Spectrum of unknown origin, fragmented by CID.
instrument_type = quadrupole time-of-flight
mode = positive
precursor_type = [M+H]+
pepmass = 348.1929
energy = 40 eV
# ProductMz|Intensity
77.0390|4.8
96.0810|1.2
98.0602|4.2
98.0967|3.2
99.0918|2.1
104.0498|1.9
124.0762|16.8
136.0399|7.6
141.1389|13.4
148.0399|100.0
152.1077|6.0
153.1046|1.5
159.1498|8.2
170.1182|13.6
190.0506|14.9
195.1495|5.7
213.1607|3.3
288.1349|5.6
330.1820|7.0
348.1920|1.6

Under [M+H]+, neutral M equals 348.1929 - 1.0073 = 347.1856 Da.
A 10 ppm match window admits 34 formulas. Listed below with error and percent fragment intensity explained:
C18H25N3O4 +3.2 ppm, 99%
C13H26ClN7O2 +5.7 ppm, 43%
C12H26N7O3P +6.2 ppm, 48%
C11H22FN9O3 +7.7 ppm, 44%
C23H25NO2 -8.4 ppm, 72%
The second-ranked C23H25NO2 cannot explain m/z 190.0506, whereas C18H25N3O4 assigns it as C10H8NO3+.
Chosen: C18H25N3O4. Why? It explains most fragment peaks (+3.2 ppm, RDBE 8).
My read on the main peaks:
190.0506 C10H8NO3+, loss of C8H18N2O
170.1182 C9H16NO2+, loss of C9H10N2O2
159.1498 C8H19N2O+, loss of C10H7NO3
148.0399 C8H6NO2+, loss of C10H20N2O2
141.1389 C8H17N2+, loss of C10H9NO4
136.0399 C7H6NO2+, loss of C11H20N2O2
124.0762 C7H10NO+, loss of C11H16N2O3
So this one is 3-{3-[4-(2-hydroxybutyl)piperazin-1-yl]-3-oxopropyl}-2,3-dihydro-1,3-benzoxazol-2-one, C18H25N3O4, with SMILES CCC(O)CN1CCN(C(=O)CCn2c(=O)oc3ccccc32)CC1.
